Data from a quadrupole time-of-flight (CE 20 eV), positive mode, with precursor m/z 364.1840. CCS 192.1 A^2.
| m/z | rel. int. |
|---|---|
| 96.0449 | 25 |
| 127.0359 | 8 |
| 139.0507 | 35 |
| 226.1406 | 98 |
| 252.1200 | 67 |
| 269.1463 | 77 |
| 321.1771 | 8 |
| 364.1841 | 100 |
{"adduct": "[M+H]+", "fragments": "269.1463 C14H19F2N2O+; 252.1200 C14H16F2NO+; 226.1406 C13H18F2N+", "formula": "C19H23F2N3O2", "groups": "urea; benzene ring; piperidine; aryl fluoride", "smiles": "n1coc(C)c1CNC(=O)N1CCC(CCc2ccc(F)cc2F)CC1"}
